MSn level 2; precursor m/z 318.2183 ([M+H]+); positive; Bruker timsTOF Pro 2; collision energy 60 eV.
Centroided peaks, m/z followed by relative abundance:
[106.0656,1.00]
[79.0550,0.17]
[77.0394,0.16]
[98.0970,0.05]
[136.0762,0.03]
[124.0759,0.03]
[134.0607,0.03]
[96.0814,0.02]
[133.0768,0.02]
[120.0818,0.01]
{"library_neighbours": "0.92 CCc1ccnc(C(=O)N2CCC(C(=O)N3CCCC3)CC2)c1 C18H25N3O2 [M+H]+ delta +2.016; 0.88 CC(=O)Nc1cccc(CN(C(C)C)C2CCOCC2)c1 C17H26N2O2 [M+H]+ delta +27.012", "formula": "C18H27N3O2", "fragments": "136.0762 C8H10NO+; 106.0656 C7H8N+; 98.0970 C6H12N+; 79.0550 C6H7+; 77.0394 C6H5+", "smiles": "CCc1ccnc(C(=O)N2CCCC(CNC(=O)CCC)C2)c1"}
